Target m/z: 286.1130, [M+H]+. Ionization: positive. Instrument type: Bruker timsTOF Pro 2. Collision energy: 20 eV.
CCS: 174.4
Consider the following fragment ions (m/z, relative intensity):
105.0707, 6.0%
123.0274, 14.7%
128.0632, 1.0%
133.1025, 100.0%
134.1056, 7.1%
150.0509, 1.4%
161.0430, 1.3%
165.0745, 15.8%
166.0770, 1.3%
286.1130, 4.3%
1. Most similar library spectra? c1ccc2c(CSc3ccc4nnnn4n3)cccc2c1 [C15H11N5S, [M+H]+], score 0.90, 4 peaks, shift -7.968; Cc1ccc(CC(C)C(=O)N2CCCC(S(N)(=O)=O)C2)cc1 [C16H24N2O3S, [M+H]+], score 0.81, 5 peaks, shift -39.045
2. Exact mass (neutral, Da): 285.1048
3. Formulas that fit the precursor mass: C12H22Cl2FNO (-1.8 ppm), C14H15N5S (+3.2 ppm), C10H21ClFN3OS (-7.2 ppm), C13H19NO4S (+7.9 ppm); 27 CHNOPSFCl formulas within 10 ppm
4. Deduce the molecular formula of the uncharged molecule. C14H15N5S
5. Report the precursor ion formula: C14H16N5S+
6. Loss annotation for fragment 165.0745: C4H3N5
7. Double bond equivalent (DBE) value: 10
8. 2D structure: CC(C)c1ccc(CSc2ccc3nnnn3n2)cc1
9. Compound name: 6-({[4-(propan-2-yl)phenyl]methyl}sulfanyl)-[1,2,3,4]tetrazolo[1,5-b]pyridazine
